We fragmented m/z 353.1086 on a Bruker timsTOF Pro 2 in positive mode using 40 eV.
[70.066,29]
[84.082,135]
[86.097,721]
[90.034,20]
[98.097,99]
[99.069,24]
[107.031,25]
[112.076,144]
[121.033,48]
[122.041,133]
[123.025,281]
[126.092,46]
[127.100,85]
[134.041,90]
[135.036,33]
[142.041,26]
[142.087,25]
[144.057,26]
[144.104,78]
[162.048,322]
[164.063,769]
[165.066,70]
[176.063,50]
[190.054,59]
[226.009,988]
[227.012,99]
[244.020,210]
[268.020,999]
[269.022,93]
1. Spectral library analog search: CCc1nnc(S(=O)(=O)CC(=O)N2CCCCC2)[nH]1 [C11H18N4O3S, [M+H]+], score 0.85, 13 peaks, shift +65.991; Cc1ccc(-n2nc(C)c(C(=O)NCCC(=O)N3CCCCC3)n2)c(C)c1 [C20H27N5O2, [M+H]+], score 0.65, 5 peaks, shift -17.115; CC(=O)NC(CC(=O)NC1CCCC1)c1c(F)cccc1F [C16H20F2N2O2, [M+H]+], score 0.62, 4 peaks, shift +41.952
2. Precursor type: [M+H]+
3. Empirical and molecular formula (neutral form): C15H17FN4O3S
4. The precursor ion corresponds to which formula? C15H18FN4O3S+
5. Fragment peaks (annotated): 268.020 C10H7FN3O3S+, 226.009 C8H5FN3O2S+, 164.063 C8H7FN3+, 162.048 C8H5FN3+, 86.097 C5H12N+
6. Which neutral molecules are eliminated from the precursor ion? C5H11N (piperidine) to 268.020
7. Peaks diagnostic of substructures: 84.082 = tetrahydropyridinium (piperidine type)
8. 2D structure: O=C(CS(=O)(=O)c1nnc(-c2ccccc2F)[nH]1)N1CCCCC1
9. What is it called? 2-{[5-(2-fluorophenyl)-4H-1,2,4-triazol-3-yl]sulfonyl}-1-(piperidin-1-yl)ethan-1-one
